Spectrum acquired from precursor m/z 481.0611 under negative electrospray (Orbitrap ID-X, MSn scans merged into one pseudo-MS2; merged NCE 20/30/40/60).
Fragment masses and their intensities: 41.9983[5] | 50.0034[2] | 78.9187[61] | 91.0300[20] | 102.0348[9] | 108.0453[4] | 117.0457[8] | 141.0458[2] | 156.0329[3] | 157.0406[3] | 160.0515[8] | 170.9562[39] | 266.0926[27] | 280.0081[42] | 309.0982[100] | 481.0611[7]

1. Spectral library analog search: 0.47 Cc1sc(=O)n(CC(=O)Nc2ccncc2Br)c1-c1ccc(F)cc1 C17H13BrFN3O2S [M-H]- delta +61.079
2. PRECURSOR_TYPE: [M-H]-
3. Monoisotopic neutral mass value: 482.0702
4. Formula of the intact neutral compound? C21H19BrN6O3
5. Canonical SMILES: NC(=O)c1nn(CC(=O)N2C(C(=O)Nc3cccc(Br)n3)CC3CC32)c2ccccc12
6. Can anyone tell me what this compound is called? Complement factor D-IN-1
